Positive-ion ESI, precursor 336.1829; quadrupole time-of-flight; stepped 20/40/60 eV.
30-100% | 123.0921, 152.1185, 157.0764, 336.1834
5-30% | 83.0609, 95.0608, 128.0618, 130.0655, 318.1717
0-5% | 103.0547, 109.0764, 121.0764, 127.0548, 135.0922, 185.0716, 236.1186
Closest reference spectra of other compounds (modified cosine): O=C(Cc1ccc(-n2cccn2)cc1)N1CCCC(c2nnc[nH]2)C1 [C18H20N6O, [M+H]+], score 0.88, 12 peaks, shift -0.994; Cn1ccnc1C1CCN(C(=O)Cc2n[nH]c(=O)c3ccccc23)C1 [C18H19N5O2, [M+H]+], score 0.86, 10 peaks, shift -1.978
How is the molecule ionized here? [M+H]+
So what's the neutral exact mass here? 335.1746
Anyone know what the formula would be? C19H21N5O
MS2 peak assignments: 318.1717 C19H20N5+, 157.0764 C10H9N2+, 152.1185 C8H14N3+, 130.0655 C9H8N+, 123.0921 C7H11N2+, 109.0764 C6H9N2+, 95.0608 C5H7N2+, 83.0609 C4H7N2+
Connectivity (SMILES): Cn1ccnc1C1CCN(C(=O)Cc2ccc(-n3cccn3)cc2)C1
